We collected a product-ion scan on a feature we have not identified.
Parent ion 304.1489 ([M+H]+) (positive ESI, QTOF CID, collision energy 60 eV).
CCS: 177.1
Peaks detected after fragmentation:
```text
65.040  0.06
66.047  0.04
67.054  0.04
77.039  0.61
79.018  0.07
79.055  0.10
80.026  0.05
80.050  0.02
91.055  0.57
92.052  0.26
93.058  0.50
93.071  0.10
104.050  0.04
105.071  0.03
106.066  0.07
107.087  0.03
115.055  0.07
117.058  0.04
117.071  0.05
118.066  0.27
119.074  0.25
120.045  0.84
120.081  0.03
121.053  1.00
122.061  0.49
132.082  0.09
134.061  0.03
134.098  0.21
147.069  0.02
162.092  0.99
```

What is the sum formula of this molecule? C16H21N3OS. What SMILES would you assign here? C1CC1n1c(C)cc(C(=O)Nc2nc(CC)c(C)s2)c1C. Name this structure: 1-cyclopropyl-N-(4-ethyl-5-methyl-1,3-thiazol-2-yl)-2,5-dimethyl-1H-pyrrole-3-carboxamide.
